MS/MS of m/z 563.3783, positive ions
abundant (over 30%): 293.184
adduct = [2M+Na]+
formula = C14H26N2O3
precursor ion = C28H52N4NaO6+
fragments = 293.184 C14H26N2NaO3+
instrument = Bruker timsTOF Pro 2
collision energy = 40 eV
ccs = 238.1
